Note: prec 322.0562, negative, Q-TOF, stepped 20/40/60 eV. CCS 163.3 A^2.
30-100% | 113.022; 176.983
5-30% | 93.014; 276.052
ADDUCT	[M+HCOO]-
FORMULA	C11H13F2NO3S
FRAGMENTS	276.052 C11H12F2NO3S-, 176.983 C6H3F2O2S-, 113.022 C6H3F2-, 93.014 C6H2F-
NEUTRAL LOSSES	CH2O2 (formic acid from the adduct) to 276.052
RDBE	5
SMILES	CC(=O)NCCCS(=O)(=O)c1ccc(F)c(F)c1
